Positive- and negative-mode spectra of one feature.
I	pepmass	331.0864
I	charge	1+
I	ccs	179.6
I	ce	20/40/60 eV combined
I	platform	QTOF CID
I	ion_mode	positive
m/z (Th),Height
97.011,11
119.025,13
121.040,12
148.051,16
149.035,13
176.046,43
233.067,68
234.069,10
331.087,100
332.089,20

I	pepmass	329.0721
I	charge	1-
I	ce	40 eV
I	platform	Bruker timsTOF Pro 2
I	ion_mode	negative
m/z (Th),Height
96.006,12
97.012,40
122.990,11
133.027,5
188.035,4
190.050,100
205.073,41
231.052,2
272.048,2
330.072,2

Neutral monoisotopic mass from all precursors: 330.0791 from 331.0864 as [M+H]+, 330.0794 from 329.0721 as [M-H]-.
1. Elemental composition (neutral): C15H14N4O3S
2. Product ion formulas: from the [M+H]+ precursor, 233.067 C10H9N4O3+; 176.046 C8H6N3O2+; 148.051 C7H6N3O+; 97.011 C5H5S+
3. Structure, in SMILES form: n1cc(NC(=O)Cc2cccs2)cc2c(=O)n(C)c(=O)n(C)c12
